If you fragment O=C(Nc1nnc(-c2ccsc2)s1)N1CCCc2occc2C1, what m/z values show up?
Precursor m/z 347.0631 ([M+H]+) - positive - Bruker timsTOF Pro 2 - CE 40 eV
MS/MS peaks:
209.979 100 <C7H4N3OS2+>
136.076 33 <C8H10NO+>
164.071 13 <C9H10NO2+>
95.050 9 <C6H7O+>
110.006 8
110.097 5 <C7H12N+>
138.092 5 <C8H12NO+>
122.061 4 <C7H8NO+>
121.065 4 <C8H9O+>
166.974 4 <C6H3N2S2+>
184.000 4 <C6H6N3S2+>
108.081 3 <C7H10N+>
Ion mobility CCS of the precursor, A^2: 180.5
